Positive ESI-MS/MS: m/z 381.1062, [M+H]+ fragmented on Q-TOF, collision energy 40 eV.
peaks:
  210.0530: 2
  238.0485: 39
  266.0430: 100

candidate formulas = C18H15F3N2O4 (+1.4 ppm), C22H21O2PS (-2.8 ppm), C12H16F3N6O3P (+4.1 ppm), C12H18ClFN6O5 (-5.8 ppm); 166 CHNOPSFCl formulas within 10 ppm
formula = C18H15F3N2O4
smiles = O=C(O)C1CCCN1C(=O)c1ccc(Oc2ccc(C(F)(F)F)cn2)cc1
